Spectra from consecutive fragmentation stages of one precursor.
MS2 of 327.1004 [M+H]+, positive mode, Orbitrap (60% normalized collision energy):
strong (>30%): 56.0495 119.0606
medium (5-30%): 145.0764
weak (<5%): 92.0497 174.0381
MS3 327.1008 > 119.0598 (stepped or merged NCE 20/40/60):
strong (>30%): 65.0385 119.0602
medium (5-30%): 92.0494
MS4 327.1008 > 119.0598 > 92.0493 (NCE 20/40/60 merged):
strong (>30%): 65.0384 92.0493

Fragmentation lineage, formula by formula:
C17H16ClN4O+ -(C10H9ClN2O)-> C7H7N2+ -(CHN)-> C6H6N+
Question: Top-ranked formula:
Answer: C17H15ClN4O
Question: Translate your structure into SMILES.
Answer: O=C(Nc1cccc(Cl)c1)N1CC(n2cnc3ccccc32)C1
